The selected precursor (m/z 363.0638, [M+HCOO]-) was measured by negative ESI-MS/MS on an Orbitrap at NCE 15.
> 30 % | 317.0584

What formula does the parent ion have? C18H16ClO6-
Losses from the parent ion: CH2O2 (formic acid from the adduct) to 317.0584
Give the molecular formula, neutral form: C17H15ClO4
Structure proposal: O=C(C=Cc1ccc(Cl)c(O)c1)OCCc1cccc(O)c1
